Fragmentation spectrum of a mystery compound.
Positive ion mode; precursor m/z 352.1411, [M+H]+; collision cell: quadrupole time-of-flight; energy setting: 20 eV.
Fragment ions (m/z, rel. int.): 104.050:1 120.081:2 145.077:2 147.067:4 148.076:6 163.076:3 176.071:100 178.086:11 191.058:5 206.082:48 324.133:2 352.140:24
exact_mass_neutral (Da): 351.1331
Annotated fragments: 206.082 C11H12NO3+, 178.086 C10H12NO2+, 176.071 C10H10NO2+
m/z 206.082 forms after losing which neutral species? C7H6N4
Provide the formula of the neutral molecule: C18H17N5O3
Calculate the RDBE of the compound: 13
Top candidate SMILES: O1COc2cc(C)c(NC(=O)C(C)n3nnc(-c4ccccc4)n3)cc21
Compound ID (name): N-(6-methyl-1,3-dioxaindan-5-yl)-2-(5-phenyl-2H-1,2,3,4-tetrazol-2-yl)propanamide
